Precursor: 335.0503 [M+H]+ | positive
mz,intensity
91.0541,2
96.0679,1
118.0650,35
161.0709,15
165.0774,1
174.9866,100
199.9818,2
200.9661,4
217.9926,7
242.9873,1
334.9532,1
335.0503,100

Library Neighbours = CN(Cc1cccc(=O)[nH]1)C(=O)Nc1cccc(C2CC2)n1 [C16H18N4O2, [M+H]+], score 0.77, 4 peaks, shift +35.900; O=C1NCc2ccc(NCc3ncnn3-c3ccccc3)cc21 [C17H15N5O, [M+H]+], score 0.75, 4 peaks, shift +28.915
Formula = C14H15BrN4O
Precursor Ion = C14H16BrN4O+
Groups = amide, benzene ring, pyrazole, aryl bromide
Smiles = Cc1ccccc1C=NNC(=O)c1c(Br)c(C)nn1C
Instrument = Orbitrap ID-X
Collision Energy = NCE 20%
